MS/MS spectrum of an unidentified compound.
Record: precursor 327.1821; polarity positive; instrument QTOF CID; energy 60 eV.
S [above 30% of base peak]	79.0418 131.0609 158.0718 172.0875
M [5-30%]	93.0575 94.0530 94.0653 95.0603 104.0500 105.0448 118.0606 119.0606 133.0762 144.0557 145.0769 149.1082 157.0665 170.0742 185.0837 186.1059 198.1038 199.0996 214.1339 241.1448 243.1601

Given [M+H]+, one obtains M = 327.1821 - 1.0073 = 326.1748 Da.
10 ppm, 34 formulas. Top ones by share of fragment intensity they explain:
C18H22N4O2 +1.7 ppm, 100%
C16H27N2O3P -3.4 ppm, 95%
C11H19FN10O +6.4 ppm, 100%
C14H18N10 +9.9 ppm, 92%
Tie-break: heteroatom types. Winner C18H22N4O2 (+1.7 ppm, RDBE 10); runner-up C11H19FN10O needs more element kinds.
Explained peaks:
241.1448 C14H17N4+, loss of C4H6O2
199.0996 C11H11N4+, loss of C7H12O2
172.0875 C10H10N3+, loss of C8H13NO2
158.0718 C9H8N3+, loss of C9H15NO2
145.0769 C9H9N2+, loss of C9H14N2O2
95.0603 C5H7N2+, loss of C13H16N2O2
79.0418 C5H5N+, loss of C13H18N3O2
Our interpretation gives 1-[7,7-dimethyl-1-(pyridin-4-yl)-1H,4H,5H,6H,7H,8H-pyrazolo[4,3-c]azepin-5-yl]-2-hydroxybut-3-en-1-one (C18H22N4O2): C=CC(O)C(=O)N1Cc2cnn(-c3ccncc3)c2CC(C)(C)C1
